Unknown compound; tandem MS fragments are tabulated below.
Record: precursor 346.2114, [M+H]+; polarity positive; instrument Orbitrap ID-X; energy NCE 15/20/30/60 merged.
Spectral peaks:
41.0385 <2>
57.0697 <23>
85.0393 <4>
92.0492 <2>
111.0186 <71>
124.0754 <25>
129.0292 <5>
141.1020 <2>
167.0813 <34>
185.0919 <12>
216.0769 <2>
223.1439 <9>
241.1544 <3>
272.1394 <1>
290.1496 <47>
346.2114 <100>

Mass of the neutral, [M+H]+ basis: 346.2114 - 1.0073 = 345.2041 Da
Candidates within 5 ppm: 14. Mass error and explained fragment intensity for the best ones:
C13H28N7O2P -0.2 ppm, 72%
C12H24FN9O2 +1.2 ppm, 72%
C17H29F2N3S -2.6 ppm, 39%
C19H27N3O3 -3.2 ppm, 100%
C10H29FN7O3P -3.6 ppm, 36%
Fragment-based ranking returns C19H27N3O3; error = -3.2 ppm, RDBE = 8.
Peak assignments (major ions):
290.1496 C15H20N3O3+, loss of butene (C4H8)
223.1439 C12H19N2O2+, loss of C7H9NO
167.0813 C8H11N2O2+, loss of C11H17NO
124.0754 C7H10NO+, loss of C12H18N2O2
57.0697 C4H9+, loss of C15H19N3O3; butyl cation
Assign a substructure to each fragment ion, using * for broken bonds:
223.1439 *C(=O)c1cn(CC(C)C)nc1OCC(C)C
124.0754 *Nc1cccc(OC)c1
We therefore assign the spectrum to COc1cccc(NC(=O)c2cn(CC(C)C)nc2OCC(C)C)c1, a compound of formula C19H27N3O3.
